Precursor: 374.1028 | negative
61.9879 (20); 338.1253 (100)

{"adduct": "[M+Cl]-", "formula": "C17H17N5O3", "smiles": "COc1cccc(C(=O)Nc2ccc(C)c(-n3cnnn3)c2)c1OC", "instrument": "Orbitrap ID-X", "collision_energy": "NCE 20%"}
